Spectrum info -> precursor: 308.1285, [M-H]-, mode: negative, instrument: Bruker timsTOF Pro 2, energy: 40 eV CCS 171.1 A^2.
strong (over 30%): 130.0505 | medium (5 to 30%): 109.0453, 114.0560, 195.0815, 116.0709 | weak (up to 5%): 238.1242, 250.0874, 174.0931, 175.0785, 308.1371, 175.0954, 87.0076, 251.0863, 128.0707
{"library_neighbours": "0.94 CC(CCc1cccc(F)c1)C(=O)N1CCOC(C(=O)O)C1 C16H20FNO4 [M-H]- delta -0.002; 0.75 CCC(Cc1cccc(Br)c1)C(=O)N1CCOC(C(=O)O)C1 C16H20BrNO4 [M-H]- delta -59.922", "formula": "C16H20FNO4", "fragments": "130.0505 C5H8NO3-, 116.0709 C5H10NO2-, 114.0560 C5H8NO2-, 109.0453 C7H6F-", "smiles": "CC(CCc1ccccc1F)C(=O)N1CCOC(C(=O)O)C1", "name": "4-[4-(2-fluorophenyl)-2-methylbutanoyl]morpholine-2-carboxylic acid"}
